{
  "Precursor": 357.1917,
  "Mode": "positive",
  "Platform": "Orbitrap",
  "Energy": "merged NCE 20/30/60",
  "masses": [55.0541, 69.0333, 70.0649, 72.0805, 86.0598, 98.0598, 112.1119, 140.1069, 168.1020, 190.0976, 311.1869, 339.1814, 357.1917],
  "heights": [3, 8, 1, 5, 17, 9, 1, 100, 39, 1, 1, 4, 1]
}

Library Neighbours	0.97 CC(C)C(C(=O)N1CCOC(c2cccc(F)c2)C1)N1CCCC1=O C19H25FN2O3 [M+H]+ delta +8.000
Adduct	[M+H]+
Candidate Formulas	C19H24N4O3 (-1.2 ppm), C14H27F3N4OS (-3.8 ppm), C16H25FN4O4 (-4.4 ppm), C12H29FN6OS2 (+4.5 ppm); 26 CHNOPSFCl formulas within 5 ppm
Formula	C19H24N4O3
Fragments	168.1020 C9H14NO2+, 140.1069 C8H14NO+, 86.0598 C4H8NO+
Smiles	COc1ccccc1-c1cc(NC(=O)C(C(C)C)N2CCCC2=O)n[nH]1
